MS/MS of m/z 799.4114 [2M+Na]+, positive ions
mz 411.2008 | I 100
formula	C20H28N4O4
precursor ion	C40H56N8NaO8+
instrument	Bruker timsTOF Pro 2
collision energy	40 eV
ccs	282.0
